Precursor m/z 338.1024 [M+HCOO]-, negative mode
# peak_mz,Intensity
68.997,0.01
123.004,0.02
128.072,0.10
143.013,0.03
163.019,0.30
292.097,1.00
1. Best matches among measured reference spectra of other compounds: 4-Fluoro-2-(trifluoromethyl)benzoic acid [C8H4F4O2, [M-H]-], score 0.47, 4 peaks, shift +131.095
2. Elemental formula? C13H15F4NO2
3. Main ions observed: 292.097 C13H14F4NO2-; 128.072 C6H10NO2-
4. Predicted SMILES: CC(C)C(CO)NC(=O)c1ccc(F)cc1C(F)(F)F
5. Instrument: Bruker timsTOF Pro 2
6. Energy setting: stepped 20/40/60 eV
7. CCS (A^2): 166.0
